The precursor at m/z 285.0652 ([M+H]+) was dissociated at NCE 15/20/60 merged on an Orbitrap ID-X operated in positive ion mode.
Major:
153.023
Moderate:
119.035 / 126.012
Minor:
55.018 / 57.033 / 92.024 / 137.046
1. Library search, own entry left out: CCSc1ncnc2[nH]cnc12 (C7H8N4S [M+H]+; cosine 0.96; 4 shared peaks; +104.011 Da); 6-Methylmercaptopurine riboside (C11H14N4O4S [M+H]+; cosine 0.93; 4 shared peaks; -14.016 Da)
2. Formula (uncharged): C10H12N4O4S
3. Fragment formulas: 153.023 C5H5N4S+
4. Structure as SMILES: OCC1OC(n2cnc3c(=S)nc[nH]c32)C(O)C1O
